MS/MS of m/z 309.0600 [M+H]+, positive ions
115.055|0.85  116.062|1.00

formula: C14H17BrN2O
precursor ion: C14H18BrN2O+
fragments: 116.062 C9H8+, 115.055 C9H7+
smiles: NC1CCN(C(=O)C2(c3cccc(Br)c3)CC2)C1
instrument: Bruker timsTOF Pro 2
collision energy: 60 eV
ccs: 161.1
